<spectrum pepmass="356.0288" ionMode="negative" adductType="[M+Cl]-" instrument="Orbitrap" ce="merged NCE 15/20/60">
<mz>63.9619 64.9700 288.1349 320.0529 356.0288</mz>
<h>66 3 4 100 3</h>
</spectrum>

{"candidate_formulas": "C14H10ClF2N5 (+0.4 ppm), C7H18ClFN5O2PS (+0.8 ppm), C19H9F2NO2 (-2.3 ppm), C13H17ClFNO3S (-2.4 ppm), C12H14F3N3S2 (+4.0 ppm); 33 CHNOPSFCl formulas within 5 ppm", "formula": "C13H17ClFNO3S", "fragments": "320.0529 C13H16ClFNO3S-, 64.9700 HO2S-, 63.9619 O2S-", "smiles": "O=S(=O)(Cc1ccc(F)c(Cl)c1)NC1CCCOCC1"}
